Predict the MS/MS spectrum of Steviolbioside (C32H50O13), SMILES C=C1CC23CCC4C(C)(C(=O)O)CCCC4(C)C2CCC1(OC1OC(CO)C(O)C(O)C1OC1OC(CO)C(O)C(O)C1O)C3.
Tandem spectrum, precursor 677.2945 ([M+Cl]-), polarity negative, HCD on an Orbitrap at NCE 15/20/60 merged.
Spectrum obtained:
MZ = { 59.0136, 71.0136, 73.0292, 83.0136, 85.0292, 89.0243, 101.0241, 113.0241, 317.2104, 479.2625, 641.3151, 677.2907 };
intensity = { 9, 9, 3, 2, 6, 2, 7, 4, 25, 22, 100, 4 };
assignment = ["C2H3O2-", "C3H3O2-", "C3H5O2-", "C4H3O2-", "C4H5O2-", "C3H5O3-", "C4H5O3-", "C5H5O3-", "C20H29O3-", "C26H39O8-", "C32H49O13-", ""]
